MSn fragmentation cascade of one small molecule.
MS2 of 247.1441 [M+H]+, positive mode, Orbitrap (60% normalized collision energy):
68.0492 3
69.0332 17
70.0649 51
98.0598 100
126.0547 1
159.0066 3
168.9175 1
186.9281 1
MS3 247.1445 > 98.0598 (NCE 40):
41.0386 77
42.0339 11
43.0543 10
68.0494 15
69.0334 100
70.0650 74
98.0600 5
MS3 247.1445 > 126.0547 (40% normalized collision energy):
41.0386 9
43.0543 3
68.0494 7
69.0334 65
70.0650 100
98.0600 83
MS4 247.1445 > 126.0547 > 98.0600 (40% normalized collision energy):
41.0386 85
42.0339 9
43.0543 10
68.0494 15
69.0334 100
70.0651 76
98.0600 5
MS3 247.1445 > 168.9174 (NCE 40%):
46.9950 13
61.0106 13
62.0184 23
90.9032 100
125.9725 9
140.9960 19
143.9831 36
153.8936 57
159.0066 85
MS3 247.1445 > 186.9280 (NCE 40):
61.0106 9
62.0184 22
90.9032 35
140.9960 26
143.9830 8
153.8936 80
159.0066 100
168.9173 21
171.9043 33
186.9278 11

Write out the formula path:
C14H19N2O2+ -(C9H11NO)-> C5H8NO+
C14H19N2O2+ -(C8H11N)-> C6H8NO2+ -(CO)-> C5H8NO+
Suggest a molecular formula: C14H18N2O2
Can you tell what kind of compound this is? Amino acids, peptides, and analogues
Canonical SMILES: Cc1cccc(C)c1NC(=O)CN1CCCC1=O
Identify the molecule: Nefiracetam
